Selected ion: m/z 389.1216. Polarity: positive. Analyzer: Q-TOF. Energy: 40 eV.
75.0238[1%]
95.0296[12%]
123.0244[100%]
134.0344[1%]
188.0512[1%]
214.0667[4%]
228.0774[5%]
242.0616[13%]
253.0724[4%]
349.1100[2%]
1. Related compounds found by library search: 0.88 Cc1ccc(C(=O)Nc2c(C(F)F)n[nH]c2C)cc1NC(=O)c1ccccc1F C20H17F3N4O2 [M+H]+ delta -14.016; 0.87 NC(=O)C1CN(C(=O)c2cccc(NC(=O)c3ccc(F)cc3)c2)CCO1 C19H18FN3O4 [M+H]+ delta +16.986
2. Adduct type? [M+H]+
3. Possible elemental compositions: C19H15F3N4O2 (-1.0 ppm), C24H20O3S (+2.6 ppm), C16H24F4O2S2 (-2.7 ppm), C15H22Cl2N6O2 (-9.8 ppm); 160 CHNOPSFCl formulas within 10 ppm
4. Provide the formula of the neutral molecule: C19H15F3N4O2
5. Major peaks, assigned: 253.0724 C13H9N4O2+; 242.0616 C14H9FNO2+; 228.0774 C12H10N3O2+; 214.0667 C13H9FNO+; 123.0244 C7H4FO+; 95.0296 C6H4F+
6. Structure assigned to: N-[3-(difluoromethyl)-5-methyl-1H-pyrazol-4-yl]-3-(4-fluorobenzamido)benzamide
7. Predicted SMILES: Cc1[nH]nc(C(F)F)c1NC(=O)c1cccc(NC(=O)c2ccc(F)cc2)c1
